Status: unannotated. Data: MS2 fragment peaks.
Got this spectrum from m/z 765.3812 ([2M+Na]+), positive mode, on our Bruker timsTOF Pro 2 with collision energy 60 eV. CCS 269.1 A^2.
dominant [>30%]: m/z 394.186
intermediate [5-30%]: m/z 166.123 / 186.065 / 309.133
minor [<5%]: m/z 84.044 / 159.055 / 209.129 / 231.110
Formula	C19H25N5O3
Smiles	C=CCNC(=O)C1(NC(=O)c2cc(Cn3cc(C)cn3)on2)CCCCC1
